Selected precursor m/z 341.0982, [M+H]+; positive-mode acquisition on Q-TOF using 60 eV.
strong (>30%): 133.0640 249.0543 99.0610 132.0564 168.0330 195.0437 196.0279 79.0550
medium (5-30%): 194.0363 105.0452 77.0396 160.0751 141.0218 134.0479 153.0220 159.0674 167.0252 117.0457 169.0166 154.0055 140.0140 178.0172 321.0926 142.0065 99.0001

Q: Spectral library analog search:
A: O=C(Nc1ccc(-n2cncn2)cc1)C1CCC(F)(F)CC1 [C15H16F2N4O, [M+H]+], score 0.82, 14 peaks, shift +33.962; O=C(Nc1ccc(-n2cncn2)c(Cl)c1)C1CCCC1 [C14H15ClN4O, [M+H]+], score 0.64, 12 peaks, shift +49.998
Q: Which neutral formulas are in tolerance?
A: C9H19F3N2O6S (-2.0 ppm), C15H15ClF2N4O (+2.0 ppm), C10H15ClF6N4 (+5.8 ppm); 96 CHNOPSFCl formulas within 10 ppm
Q: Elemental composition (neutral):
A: C15H15ClF2N4O
Q: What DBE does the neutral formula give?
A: 9
Q: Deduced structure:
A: O=C(Nc1ccc(-n2cncn2)c(Cl)c1)C1CCC(F)(F)CC1
